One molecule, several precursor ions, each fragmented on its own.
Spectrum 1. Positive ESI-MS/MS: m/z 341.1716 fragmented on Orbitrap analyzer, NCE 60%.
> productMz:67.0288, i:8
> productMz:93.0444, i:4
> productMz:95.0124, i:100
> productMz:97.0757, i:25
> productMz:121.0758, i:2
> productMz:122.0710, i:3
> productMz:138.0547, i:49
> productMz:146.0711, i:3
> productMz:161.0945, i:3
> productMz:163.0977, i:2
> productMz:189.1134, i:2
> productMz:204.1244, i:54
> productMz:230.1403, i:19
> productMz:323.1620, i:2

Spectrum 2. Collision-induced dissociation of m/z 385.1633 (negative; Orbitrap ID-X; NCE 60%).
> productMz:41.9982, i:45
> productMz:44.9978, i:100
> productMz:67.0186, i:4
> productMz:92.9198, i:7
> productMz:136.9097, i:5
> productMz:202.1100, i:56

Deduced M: 340.1643 from 341.1716 as [M+H]+; 340.1651 from 385.1633 as [M+HCOO]-.
FORMULA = C17H20N6O2
FRAGMENTS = from the [M+H]+ precursor, 230.1403 C12H16N5+; 204.1244 C10H14N5+; 138.0547 C7H8NO2+; 97.0757 C5H9N2+; 95.0124 C5H3O2+
SMILES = c1(C(=O)NCCNc2cc(-n3nc(C)cc3C)nc(C)n2)ccco1
